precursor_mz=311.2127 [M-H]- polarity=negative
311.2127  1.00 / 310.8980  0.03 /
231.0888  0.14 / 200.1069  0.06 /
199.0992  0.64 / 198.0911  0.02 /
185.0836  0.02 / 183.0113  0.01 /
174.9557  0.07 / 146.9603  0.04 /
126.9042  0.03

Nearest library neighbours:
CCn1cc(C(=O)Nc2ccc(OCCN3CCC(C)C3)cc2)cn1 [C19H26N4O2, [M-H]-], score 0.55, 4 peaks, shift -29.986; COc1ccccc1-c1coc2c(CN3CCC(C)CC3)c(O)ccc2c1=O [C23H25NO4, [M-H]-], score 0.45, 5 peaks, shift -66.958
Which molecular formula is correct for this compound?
C20H28N2O
Which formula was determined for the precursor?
C20H27N2O-
Give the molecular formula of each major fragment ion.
200.1069 C13H14NO-; 199.0992 C13H13NO-
Total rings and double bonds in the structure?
8
Functional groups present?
tertiary amine; benzene ring; pyridine; piperidine
Structure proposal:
CCc1ccc2[nH]c(C)c(CN3CCCCC3CC)c(=O)c2c1
Which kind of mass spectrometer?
Orbitrap ID-X
Collision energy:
merged NCE 20/45/60
